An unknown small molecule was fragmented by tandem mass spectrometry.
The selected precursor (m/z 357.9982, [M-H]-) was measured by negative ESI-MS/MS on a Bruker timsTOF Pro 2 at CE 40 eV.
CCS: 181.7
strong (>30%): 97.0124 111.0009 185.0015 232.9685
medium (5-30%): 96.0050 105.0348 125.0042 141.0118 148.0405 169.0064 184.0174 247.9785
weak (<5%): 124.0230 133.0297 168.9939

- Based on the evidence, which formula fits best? C14H14ClNO4S2
- Translate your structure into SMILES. COC(=O)c1ccc(S(=O)(=O)NCCc2cccs2)cc1Cl
